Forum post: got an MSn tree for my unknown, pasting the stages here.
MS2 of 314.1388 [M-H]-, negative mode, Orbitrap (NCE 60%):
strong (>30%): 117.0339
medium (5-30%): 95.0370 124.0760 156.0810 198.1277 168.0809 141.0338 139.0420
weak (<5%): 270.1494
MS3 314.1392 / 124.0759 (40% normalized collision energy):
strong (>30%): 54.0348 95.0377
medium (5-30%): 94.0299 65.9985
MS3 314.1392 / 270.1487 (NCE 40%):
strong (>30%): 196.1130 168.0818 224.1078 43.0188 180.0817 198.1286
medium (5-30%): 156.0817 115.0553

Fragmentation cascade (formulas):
C18H20NO4-, minus CO2 gives C17H20NO2-
Identify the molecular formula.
C18H21NO4
Deduced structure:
CCCn1c(C)c(C(=O)OCC)c(O)c(-c2ccccc2)c1=O
